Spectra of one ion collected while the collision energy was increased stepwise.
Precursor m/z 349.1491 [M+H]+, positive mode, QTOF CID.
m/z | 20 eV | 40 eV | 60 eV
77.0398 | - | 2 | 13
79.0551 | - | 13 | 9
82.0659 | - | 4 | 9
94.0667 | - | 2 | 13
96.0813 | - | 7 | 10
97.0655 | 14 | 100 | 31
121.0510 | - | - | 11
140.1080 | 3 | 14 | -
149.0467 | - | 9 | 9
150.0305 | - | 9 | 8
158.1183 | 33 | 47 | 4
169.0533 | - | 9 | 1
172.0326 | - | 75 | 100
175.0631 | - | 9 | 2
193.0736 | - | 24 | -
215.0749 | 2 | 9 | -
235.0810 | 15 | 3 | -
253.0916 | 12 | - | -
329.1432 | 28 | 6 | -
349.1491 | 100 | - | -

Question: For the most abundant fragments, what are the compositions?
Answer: 329.1432 C14H19F2N4O3+, 253.0916 C8H12F3N4O2+, 235.0810 C8H10F3N4O+, 158.1183 C8H16NO2+, 140.1080 C8H14NO+, 121.0510 C5H5N4+, 97.0655 C6H9O+
Question: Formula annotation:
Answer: C14H19F3N4O3
Question: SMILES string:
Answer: C1CC2(CCO1)CN(C(=O)Nc1cn(C)nc1C(F)(F)F)CCO2
